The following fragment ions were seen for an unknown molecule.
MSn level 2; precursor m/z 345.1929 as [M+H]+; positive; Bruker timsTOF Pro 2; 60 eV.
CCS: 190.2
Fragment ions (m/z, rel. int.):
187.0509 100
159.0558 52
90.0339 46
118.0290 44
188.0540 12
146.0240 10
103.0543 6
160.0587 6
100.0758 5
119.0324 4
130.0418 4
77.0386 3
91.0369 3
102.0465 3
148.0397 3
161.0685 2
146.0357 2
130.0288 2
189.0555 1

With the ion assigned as [M+H]+, the free molecule has mass 345.1929 - 1.0073 = 344.1856.
Accurate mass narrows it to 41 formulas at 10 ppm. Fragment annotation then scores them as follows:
C11H24N10OS +0.3 ppm, 74%
C10H26ClFN8O2 +1.4 ppm, 60%
C18H24N4O3 +2.3 ppm, 96%
C13H25ClN8O +4.8 ppm, 59%
C13H22F2N8O -8.3 ppm, 78%
Fragment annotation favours C18H24N4O3, with a +2.3 ppm error and RDBE of 9.
Here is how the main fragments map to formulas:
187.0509 C10H7N2O2+, loss of C8H18N2O
159.0558 C9H7N2O+, loss of C9H18N2O2
118.0290 C7H4NO+, loss of C11H21N3O2
100.0758 C5H10NO+, loss of C13H15N3O2; methylene-morpholinium
90.0339 C6H4N+, loss of C12H21N3O3
77.0386 C6H5+, loss of C12H20N4O3; phenyl
Explained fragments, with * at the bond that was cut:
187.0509 *C(=O)c1cccc(-c2nnc(C)o2)c1
159.0558 *c1cccc(-c2nnc(C)o2)c1
118.0290 *NC(=O)c1cccc(*)c1
100.0758 *CN1CCOCC1
Hit: 3-(5-methyl-1,3,4-oxadiazol-2-yl)-N-[4-(morpholin-4-yl)butan-2-yl]benzamide, C18H24N4O3, Cc1nnc(-c2cccc(C(=O)NC(C)CCN3CCOCC3)c2)o1
